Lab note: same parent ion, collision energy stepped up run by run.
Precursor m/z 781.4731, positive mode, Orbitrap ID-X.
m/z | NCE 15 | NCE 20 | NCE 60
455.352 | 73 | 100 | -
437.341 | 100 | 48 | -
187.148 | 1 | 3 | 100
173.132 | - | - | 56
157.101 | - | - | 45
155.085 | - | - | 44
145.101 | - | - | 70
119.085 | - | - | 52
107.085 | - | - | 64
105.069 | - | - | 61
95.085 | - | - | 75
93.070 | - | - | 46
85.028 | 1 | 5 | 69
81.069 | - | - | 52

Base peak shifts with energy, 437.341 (C30H45O2+) first, then 187.148 (C14H19+) at the top of the ramp.
1. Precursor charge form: [M+H]+
2. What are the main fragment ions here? 455.352 C30H47O3+; 437.341 C30H45O2+; 187.148 C14H19+; 173.132 C13H17+; 157.101 C12H13+; 155.085 C12H11+; 145.101 C11H13+; 119.085 C9H11+
3. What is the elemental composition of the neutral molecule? C42H68O13
4. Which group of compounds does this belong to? Prenol lipids
5. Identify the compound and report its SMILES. CC1OC(OC2CCC3(C)C(CCC4(C)C3C=CC3=C5CC(C)(C)CCC5(CO)C(O)CC34C)C2(C)CO)C(O)C(OC2OC(CO)C(O)C(O)C2O)C1O
6. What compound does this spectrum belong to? saikosaponin B
7. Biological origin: Bupleurum falcatum, Bupleurum smithii and 1 more
